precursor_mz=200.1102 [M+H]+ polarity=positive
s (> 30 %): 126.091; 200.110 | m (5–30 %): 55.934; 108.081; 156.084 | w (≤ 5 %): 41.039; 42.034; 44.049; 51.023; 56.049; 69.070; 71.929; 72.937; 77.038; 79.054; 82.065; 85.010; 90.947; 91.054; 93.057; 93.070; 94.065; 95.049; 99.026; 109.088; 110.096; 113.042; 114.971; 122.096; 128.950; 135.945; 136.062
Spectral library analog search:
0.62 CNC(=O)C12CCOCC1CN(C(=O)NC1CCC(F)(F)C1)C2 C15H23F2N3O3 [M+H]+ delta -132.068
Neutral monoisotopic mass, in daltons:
199.1031
Candidate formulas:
C10H17NOS (-0.8 ppm), C7H15F2NO3 (+4.6 ppm)
Elemental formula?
C10H17NOS
Fragment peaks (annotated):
156.084 C8H14NS+, 126.091 C7H12NO+, 108.081 C7H10N+
What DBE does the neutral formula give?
3
Structural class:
Organoheterocyclic compounds > Azaspirodecane derivatives
Predicted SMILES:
C1N2CCC(CC2)C12CSC(C)O2
Proper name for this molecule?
Cevimeline
MS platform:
Orbitrap ID-X, MSn scans merged into one pseudo-MS2
Which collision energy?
NCE 20/40/45/60 merged
